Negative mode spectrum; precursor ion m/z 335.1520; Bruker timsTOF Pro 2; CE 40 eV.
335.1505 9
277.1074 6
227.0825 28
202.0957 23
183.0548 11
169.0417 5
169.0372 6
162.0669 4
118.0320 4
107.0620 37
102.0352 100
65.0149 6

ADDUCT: [M-H]-
CANDIDATE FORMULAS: C16H21FN4O3 (-1.5 ppm), C19H20N4O2 (+1.9 ppm), C11H21F5N4O2 (+2.4 ppm), C14H26FN2O4P (-6.4 ppm), C13H25ClN4O4 (+8.5 ppm); 44 CHNOPSFCl formulas within 10 ppm
FORMULA: C19H20N4O2
PRECURSOR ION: C19H19N4O2-
FRAGMENTS: 227.0825 C13H11N2O2-; 107.0620 C6H7N2-; 102.0352 C7H4N-
SMILES: N#Cc1cccc(C2(NC(=O)c3cnn(C4CC4)c3)CCOCC2)c1
